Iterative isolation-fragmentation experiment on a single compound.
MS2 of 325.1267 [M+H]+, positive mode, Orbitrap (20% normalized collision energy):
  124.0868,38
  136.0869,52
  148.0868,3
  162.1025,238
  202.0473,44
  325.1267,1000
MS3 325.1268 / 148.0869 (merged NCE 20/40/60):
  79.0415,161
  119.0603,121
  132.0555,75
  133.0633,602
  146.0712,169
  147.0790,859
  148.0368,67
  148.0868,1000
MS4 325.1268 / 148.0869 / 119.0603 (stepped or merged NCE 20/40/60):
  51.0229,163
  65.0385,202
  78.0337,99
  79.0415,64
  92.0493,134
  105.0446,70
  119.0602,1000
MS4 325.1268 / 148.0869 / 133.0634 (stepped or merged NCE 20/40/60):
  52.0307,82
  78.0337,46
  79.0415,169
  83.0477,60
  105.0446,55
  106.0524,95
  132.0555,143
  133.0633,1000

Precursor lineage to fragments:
C15H16F3N4O+, minus C7H6F3NO gives C8H10N3+, minus CH3N gives C7H7N2+
C15H16F3N4O+, minus C7H6F3NO gives C8H10N3+, minus CH3 gives C7H7N3+
- Neutral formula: C15H15F3N4O
- Structure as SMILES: CCc1cnc(N2CC(Oc3ccnc(C(F)(F)F)c3)C2)nc1
